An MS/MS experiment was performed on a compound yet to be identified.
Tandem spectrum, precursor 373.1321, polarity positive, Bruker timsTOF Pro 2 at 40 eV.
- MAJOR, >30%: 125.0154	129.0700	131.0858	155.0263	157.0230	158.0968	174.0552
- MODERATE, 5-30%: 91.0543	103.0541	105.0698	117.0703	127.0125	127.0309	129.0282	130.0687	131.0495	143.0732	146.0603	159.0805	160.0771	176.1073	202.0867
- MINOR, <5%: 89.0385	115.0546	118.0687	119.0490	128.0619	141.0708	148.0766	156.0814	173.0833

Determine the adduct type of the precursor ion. [M+H]+. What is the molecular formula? C20H21ClN2O3. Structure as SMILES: COc1cccc(Cl)c1CNC(=O)N1CCC2(C1)OCc1ccccc12.
